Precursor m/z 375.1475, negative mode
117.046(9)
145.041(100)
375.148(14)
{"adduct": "[M-H]-", "neutral_mass": "376.1535", "candidate_formulas": "C14H25F4N2O3P (+2.4 ppm), C21H20N4O3 (+3.3 ppm), C13H30ClN2O6P (+4.7 ppm), C12H23F3N4O6 (-5.8 ppm), C14H27ClF2N2O5 (-7.7 ppm); 101 CHNOPSFCl formulas within 10 ppm", "formula": "C21H20N4O3", "smiles": "O=C(NCc1cccc(CN2CCCC2=O)c1)c1n[nH]c2ccccc2c1=O", "instrument": "Bruker timsTOF Pro 2", "collision_energy": "40 eV", "ccs": "189.9"}
